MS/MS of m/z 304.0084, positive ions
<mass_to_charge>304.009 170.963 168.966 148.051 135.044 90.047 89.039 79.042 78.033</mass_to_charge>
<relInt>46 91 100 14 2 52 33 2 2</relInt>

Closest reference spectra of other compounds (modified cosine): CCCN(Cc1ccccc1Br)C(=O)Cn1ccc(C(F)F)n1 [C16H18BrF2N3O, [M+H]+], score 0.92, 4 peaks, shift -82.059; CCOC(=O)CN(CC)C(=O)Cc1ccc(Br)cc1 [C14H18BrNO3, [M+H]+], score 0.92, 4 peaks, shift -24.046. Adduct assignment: [M+H]+. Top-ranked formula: C13H10BrN3O. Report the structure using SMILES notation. Brc1cccc(COc2nnc3ccccn23)c1. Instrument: Bruker timsTOF Pro 2. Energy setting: 20/40/60 eV combined. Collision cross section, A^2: 159.8.
